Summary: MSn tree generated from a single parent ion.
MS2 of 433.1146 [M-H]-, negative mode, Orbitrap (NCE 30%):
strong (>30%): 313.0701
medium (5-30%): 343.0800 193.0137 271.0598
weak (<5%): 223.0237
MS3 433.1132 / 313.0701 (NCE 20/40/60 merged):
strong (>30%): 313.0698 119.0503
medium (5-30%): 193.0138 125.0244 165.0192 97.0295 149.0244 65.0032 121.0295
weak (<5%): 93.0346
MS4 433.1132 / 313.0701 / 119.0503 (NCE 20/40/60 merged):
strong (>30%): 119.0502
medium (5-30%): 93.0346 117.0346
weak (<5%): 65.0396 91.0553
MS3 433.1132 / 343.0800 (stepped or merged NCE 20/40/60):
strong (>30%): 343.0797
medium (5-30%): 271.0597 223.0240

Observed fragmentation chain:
C21H21O10-, minus C4H8O4 gives C17H13O6-, minus C9H6O5 gives C8H7O-
C21H21O10-, minus C3H6O3 gives C18H15O7-
Question: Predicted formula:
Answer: C21H22O10
Question: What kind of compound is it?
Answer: Flavonoids / Flavonoid glycosides
Question: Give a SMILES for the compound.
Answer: c12c(cc(O)c(C3OC(CO)C(O)C(O)C3O)c1O)OC(c1ccc(O)cc1)CC2=O
Question: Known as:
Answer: Naringenin-6-C-glucoside
